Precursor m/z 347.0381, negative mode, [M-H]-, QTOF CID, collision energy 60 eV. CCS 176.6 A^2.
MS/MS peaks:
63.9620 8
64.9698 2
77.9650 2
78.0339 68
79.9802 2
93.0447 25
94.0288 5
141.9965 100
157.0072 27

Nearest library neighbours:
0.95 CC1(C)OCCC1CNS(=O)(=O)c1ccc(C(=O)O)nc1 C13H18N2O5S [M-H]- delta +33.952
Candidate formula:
C12H16N2O6S2
Calculate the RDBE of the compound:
6
Structure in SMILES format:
O=C(O)c1ccc(S(=O)(=O)NCC2CCS(=O)(=O)CC2)cn1
Name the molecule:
5-{[(1,1-dioxo-1lambda6-thian-4-yl)methyl]sulfamoyl}pyridine-2-carboxylic acid
